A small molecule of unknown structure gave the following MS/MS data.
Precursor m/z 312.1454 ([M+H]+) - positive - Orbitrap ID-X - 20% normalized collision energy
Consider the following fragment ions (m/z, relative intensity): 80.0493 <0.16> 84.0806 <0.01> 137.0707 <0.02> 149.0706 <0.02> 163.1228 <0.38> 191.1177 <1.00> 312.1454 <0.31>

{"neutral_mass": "311.1382", "precursor_ion": "C16H18N5O2+", "fragments": "191.1177 C11H15N2O+; 163.1228 C10H15N2+; 80.0493 C5H6N+", "formula": "C16H17N5O2", "rdbe": "11", "groups": "amide; nitrile; piperidine", "smiles": "N#Cc1nccnc1OC1CCCN(C(=O)Cn2cccc2)C1"}
